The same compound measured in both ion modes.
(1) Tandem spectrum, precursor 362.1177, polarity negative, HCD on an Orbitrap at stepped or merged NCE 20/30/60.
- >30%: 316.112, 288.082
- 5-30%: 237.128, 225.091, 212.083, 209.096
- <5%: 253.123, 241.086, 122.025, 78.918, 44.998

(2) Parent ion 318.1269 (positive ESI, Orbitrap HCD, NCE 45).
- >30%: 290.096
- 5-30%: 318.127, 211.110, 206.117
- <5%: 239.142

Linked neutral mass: 317.1195 from 362.1177 as [M+HCOO]-; 317.1196 from 318.1269 as [M+H]+
- Proposed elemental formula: C16H19N3O2S
- Fragment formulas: from the [M+HCOO]- precursor, 316.112 C16H18N3O2S-; 288.082 C14H14N3O2S-
- Compound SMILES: Cc1nc(Nc2ccc(S(C)(=O)=O)cc2)cc(C2CCC2)n1
